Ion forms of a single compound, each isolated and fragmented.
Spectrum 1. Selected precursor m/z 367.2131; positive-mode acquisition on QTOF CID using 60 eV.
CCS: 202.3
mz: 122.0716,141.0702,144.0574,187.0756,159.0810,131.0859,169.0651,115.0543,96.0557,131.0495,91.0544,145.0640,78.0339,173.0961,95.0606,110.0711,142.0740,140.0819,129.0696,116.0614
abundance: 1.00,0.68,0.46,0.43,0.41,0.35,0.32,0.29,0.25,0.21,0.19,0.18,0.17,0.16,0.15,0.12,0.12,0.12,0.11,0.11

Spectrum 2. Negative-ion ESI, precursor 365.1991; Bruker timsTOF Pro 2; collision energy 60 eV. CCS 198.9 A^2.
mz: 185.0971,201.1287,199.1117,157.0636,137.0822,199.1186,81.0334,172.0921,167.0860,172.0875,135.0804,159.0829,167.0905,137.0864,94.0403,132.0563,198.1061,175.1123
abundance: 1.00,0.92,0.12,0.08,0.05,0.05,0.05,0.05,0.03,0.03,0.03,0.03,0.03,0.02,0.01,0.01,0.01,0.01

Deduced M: 366.2058 from 367.2131 as [M+H]+, 366.2064 from 365.1991 as [M-H]-.
formula: C21H26N4O2
fragments: from the [M-H]- precursor, 201.1287 C14H17O-, 199.1117 C14H15O-, 185.0971 C13H13O-, 157.0636 C11H9O-, 137.0822 C6H9N4-
smiles: CC(C)c1ccc2c(c1)C1(CCO2)CC1C(=O)NC1CCc2ncnn2C1
